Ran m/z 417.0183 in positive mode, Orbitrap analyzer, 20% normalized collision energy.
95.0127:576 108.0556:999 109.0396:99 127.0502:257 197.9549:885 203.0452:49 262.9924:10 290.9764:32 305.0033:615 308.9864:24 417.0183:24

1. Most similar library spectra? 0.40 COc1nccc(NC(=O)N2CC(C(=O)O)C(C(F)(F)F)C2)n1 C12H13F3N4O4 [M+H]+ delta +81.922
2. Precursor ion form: [M+H]+
3. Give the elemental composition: C17H13BrN4O4
4. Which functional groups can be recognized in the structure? ester; amide; benzene ring; furan; pyrazole; aryl bromide
5. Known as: 4-bromo-2-[(E)-{2-[(3-methyl-1H-pyrazol-5-yl)carbonyl]hydrazinylidene}methyl]phenyl furan-2-carboxylate
6. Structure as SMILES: Cc1cc(C(=O)NN=Cc2cc(Br)ccc2OC(=O)c2ccco2)n[nH]1
